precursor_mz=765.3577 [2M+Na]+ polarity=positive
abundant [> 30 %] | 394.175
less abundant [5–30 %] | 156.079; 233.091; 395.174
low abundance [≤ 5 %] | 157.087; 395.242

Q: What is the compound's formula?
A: C20H25N3O4
Q: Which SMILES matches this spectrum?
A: Cc1c(C(=O)N(Cc2ccccc2)C(C)C(=O)O)cnn1C1CCOCC1
Q: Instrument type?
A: Bruker timsTOF Pro 2
Q: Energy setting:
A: 40 eV
Q: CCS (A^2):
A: 282.2
